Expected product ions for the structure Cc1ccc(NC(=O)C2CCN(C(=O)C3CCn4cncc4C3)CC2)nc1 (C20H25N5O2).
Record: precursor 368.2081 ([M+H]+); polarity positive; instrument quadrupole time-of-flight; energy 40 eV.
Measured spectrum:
mz = [109.077, 112.078, 121.075, 140.071, 260.139, 368.208]
y = [15, 11, 12, 15, 100, 27]
ion = ["C6H9N2+", "C6H10NO+", "", "C7H10NO2+", "", ""]
CCS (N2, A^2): 195.9
